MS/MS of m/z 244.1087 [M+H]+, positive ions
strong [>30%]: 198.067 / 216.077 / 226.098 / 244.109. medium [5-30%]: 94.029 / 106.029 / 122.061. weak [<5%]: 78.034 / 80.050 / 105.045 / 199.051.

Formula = C13H13N3O2
Precursor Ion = C13H14N3O2+
Smiles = CCOc1cccc(NC(=O)c2cccnc2)n1
Instrument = Bruker timsTOF Pro 2
Collision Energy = 20 eV
Ccs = 155.1
